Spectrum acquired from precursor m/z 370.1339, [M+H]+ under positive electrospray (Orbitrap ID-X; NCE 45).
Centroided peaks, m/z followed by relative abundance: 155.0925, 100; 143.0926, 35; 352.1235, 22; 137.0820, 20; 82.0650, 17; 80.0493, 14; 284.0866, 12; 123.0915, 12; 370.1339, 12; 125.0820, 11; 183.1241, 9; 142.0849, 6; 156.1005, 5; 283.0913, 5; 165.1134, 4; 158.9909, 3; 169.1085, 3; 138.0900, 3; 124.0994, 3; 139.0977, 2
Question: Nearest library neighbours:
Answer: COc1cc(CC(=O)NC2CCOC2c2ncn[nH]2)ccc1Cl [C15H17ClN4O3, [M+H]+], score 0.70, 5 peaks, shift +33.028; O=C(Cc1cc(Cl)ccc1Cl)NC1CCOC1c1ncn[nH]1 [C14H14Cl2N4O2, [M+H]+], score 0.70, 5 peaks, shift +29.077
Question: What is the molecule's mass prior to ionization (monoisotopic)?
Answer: 369.1271
Question: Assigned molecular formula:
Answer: C15H20FN5O3S
Question: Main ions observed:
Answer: 352.1235 C15H19FN5O2S+; 155.0925 C6H11N4O+; 143.0926 C5H11N4O+
Question: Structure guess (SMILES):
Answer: CC(O)c1nnc(N2CCN(S(=O)(=O)c3ccc(F)cc3)CC2)n1C
